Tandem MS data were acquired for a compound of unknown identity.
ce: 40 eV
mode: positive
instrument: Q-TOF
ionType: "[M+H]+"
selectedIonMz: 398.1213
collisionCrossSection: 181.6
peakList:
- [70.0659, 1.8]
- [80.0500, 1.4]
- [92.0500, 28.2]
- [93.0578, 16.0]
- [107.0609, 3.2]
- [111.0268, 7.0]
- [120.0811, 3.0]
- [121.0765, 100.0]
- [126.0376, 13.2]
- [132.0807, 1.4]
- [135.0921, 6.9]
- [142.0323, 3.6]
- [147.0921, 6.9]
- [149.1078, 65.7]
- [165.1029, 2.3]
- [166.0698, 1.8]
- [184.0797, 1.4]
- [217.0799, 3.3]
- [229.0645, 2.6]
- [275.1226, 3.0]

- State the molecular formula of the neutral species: C17H23N3O4S2
- Report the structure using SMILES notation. CC(=O)NC(C)c1ccc(S(=O)(=O)N(CCCO)Cc2ccccn2)s1
